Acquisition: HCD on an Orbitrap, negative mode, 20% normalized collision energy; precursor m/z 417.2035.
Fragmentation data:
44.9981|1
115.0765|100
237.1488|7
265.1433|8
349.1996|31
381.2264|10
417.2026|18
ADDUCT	[M+Cl]-
FORMULA	C21H34O6
FRAGMENTS	381.2264 C21H33O6-, 349.1996 C20H29O5-, 115.0765 C6H11O2-
CLASS	Organoheterocyclic compounds / Naphthofurans
SMILES	CCCCCC(=O)OC1C=C2COC(O)C2(O)C2(C)C(O)CCC(C)(C)C12
NAME	(1,9,9b-trihydroxy-6,6,9a-trimethyl-3,5,5a,7,8,9-hexahydro-1H-benzo[e][2]benzofuran-5-yl) hexanoate
